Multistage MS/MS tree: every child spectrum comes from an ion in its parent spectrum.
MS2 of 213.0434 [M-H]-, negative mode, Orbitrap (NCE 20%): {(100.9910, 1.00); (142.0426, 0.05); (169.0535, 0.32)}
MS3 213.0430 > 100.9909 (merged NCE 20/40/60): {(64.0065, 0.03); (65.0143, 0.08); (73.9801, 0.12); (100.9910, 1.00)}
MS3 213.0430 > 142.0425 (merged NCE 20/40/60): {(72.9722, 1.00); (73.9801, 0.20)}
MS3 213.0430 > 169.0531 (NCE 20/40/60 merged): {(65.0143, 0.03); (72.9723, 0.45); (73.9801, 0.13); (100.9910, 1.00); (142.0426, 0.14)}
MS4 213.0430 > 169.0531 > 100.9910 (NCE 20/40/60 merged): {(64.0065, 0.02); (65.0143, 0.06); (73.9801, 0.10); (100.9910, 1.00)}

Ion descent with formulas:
C9H10ClN2O2- -(C6H8O2)-> C3H2ClN2-
C9H10ClN2O2- -(CO2)-> C8H10ClN2- -(C5H8)-> C3H2ClN2-
Q: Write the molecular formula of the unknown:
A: C9H11ClN2O2
Q: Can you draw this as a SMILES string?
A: O=C(O)c1c(Cl)cnn1C1CCCC1
